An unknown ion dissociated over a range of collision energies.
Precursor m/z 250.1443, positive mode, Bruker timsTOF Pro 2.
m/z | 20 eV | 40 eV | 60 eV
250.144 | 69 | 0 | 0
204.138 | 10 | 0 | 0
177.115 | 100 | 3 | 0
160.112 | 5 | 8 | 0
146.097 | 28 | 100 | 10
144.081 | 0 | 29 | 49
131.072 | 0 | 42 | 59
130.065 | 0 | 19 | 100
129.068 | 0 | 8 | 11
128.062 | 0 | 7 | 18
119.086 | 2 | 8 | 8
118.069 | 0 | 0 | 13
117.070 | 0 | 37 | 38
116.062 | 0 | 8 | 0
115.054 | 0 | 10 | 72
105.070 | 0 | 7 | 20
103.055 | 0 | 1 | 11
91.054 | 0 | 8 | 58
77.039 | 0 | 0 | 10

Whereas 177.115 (C11H15NO+) is the most intense fragment under gentle conditions, 130.065 (C9H8N+) prevails under harsh ones.
How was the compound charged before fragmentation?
[M+H]+
Best-fit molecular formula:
C14H19NO3
Assigned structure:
C(=O)(O)C(C)N1CCOC(c2ccccc2C)C1
